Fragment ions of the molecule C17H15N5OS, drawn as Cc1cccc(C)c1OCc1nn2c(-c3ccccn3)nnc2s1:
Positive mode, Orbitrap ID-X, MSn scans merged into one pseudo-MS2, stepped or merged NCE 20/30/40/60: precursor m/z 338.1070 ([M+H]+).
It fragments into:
<peaks>
m_z = 105.045; abundance = 999
m_z = 217.042; abundance = 443; ann = C9H7N5S+
m_z = 78.034; abundance = 190; ann = C5H4N+
m_z = 96.044; abundance = 183
m_z = 51.023; abundance = 168
m_z = 338.107; abundance = 133; ann = C17H16N5OS+
m_z = 190.031; abundance = 117
m_z = 135.080; abundance = 79; ann = C9H11O+
</peaks>
